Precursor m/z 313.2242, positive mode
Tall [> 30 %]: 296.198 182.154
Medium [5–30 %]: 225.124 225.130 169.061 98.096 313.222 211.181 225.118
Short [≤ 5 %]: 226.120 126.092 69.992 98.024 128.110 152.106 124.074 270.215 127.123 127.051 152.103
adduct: [M+H]+
candidate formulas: C12H29FN4O4 (-1.2 ppm), C15H28N4O3 (+2.5 ppm), C10H26F2N8O (-9.1 ppm); 9 CHNOPSFCl formulas within 10 ppm
formula: C15H28N4O3
precursor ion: C15H29N4O3+
fragments: 296.198 C15H26N3O3+, 225.124 C11H17N2O3+, 182.154 C11H20NO+
neutral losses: H3N (ammonia) to 296.198
rdbe: 4
groups: amide; imide; tertiary amine; urea; piperazine
name: {3-[4-(2,2-dimethylpropanoyl)-2,2-dimethylpiperazin-1-yl]propanoyl}urea
smiles: C1(C)(C)CN(C(=O)C(C)(C)C)CCN1CCC(=O)NC(N)=O
instrument: Bruker timsTOF Pro 2
collision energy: stepped 20/40/60 eV
ccs: 178.1
